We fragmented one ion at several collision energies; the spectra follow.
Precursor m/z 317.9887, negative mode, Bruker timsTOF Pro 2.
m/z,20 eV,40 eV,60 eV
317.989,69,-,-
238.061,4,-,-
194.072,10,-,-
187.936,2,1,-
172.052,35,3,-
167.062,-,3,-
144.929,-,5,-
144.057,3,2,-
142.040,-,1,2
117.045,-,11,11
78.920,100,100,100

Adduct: [M-H]-
Formula: C13H10BrN3O2
Smiles: O=C(NCc1nc2ccccc2[nH]1)c1ccoc1Br
